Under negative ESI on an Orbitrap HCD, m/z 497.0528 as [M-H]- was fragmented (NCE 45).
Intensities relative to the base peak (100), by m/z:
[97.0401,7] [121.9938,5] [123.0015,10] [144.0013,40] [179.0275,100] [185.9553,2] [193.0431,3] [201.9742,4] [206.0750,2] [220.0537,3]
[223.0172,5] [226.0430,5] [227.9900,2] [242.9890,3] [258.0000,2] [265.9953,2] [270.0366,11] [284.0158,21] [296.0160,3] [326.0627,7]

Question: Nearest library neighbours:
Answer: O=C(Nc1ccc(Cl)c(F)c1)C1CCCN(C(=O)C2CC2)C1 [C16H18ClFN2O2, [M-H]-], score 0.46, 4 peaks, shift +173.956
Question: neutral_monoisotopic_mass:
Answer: 498.0599
Question: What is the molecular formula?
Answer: C20H20ClFN4O4S2
Question: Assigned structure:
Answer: CCc1nc(-c2csc(S(=O)(=O)N3CCCC(C(=O)Nc4ccc(F)c(Cl)c4)C3)c2)no1
